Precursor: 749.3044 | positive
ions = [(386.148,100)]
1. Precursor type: [2M+Na]+
2. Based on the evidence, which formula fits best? C21H21N3O3
3. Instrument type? Bruker timsTOF Pro 2
4. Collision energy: 20/40/60 eV combined
5. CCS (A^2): 265.5
